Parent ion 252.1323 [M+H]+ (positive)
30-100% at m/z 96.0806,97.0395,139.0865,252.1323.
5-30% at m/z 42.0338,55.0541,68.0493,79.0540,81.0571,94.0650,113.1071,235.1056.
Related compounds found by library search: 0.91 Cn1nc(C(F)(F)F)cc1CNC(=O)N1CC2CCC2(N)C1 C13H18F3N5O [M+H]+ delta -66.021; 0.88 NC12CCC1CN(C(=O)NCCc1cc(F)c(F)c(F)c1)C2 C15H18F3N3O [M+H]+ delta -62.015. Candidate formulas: C12H20ClF2N (-0.8 ppm), C10H16F3N3O (+1.9 ppm), C7H18ClN7O (-4.4 ppm), C8H21N5S2 (+4.7 ppm); 5 CHNOPSFCl formulas within 5 ppm. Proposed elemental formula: C10H16F3N3O. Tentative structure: N(CCC(F)(F)F)C(=O)N1CC2CCC2(N)C1. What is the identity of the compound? rac-(1R,5S)-1-amino-N-(3,3,3-trifluoropropyl)-3-azabicyclo[3.2.0]heptane-3-carboxamide. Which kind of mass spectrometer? Orbitrap ID-X, MSn scans merged into one pseudo-MS2. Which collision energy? NCE 20/30/40/60 merged.
